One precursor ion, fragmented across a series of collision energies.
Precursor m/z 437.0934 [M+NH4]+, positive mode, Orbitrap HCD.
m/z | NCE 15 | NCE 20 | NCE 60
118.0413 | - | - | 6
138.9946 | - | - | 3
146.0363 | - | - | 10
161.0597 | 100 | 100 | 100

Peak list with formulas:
161.0597 C10H9O2+
What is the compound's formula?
C20H18ClNO5S
Compound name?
1-(4-chlorobenzenesulfonyl)-N-[(7-methoxy-1-benzofuran-2-yl)methyl]cyclopropane-1-carboxamide
Structure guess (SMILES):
COc1cccc2cc(CNC(=O)C3(S(=O)(=O)c4ccc(Cl)cc4)CC3)oc12
